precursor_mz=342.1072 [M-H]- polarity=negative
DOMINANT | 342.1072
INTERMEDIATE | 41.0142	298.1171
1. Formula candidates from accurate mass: C15H16F3N3O3 (+0.3 ppm), C10H17ClF3N7O (+2.8 ppm), C18H18FN3OS (-2.9 ppm); 40 CHNOPSFCl formulas within 5 ppm
2. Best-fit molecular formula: C15H16F3N3O3
3. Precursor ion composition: C15H15F3N3O3-
4. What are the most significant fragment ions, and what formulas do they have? 298.1171 C14H15F3N3O-; 41.0142 CHN2-
5. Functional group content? amide; benzene ring; aryl fluoride
6. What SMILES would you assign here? CC(C)(C)C(NC(=O)c1ccc(F)c(C(F)F)c1)c1noc(=O)[nH]1
7. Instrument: Orbitrap ID-X
8. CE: 20% (normalized)
